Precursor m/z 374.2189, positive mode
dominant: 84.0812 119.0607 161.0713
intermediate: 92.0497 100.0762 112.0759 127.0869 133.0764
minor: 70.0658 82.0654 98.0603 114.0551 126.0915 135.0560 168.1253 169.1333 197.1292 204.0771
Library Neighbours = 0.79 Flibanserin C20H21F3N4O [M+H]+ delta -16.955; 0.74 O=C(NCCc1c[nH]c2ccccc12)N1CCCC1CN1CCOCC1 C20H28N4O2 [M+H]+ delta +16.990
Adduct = [M+H]+
Formula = C19H27N5O3
Precursor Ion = C19H28N5O3+
Fragments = 161.0713 C9H9N2O+, 133.0764 C8H9N2+, 127.0869 C6H11N2O+, 119.0607 C7H7N2+, 112.0759 C6H10NO+, 100.0762 C5H10NO+, 92.0497 C6H6N+, 84.0812 C5H10N+
Smiles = n1(CCNC(=O)N2CCCC2CN2CCOCC2)c(=O)[nH]c2ccccc21
Instrument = Bruker timsTOF Pro 2
Collision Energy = 60 eV
Ccs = 185.6
